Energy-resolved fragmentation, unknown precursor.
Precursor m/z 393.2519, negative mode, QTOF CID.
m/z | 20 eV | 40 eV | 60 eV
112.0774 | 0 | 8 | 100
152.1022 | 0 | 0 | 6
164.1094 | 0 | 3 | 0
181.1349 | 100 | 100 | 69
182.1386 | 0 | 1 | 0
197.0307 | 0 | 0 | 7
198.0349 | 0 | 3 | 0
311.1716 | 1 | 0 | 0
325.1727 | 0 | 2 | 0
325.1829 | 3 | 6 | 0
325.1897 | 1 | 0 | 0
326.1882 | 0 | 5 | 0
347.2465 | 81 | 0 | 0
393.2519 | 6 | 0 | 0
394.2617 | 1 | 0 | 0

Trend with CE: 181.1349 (C10H17N2O-) dominant early, 112.0774 (C6H10NO-) dominant late.
Adduct	[M+HCOO]-
Formula	C19H32N4O2
Smiles	O=C(NCC1CC1)C1CCCN(C(=O)NCC2CCN(C3CC3)C2)C1
